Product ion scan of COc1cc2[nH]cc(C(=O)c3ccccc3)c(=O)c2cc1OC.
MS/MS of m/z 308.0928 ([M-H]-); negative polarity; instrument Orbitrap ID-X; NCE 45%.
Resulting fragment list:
250.0500 78 = C15H8NO3-; 263.0576 6 = C16H9NO3-; 264.0656 39 = C16H10NO3-; 278.0448 94 = C16H8NO4-; 292.0606 100 = C17H10NO4-
293.0684 67 = C17H11NO4-; 308.0924 2 = C18H14NO4-
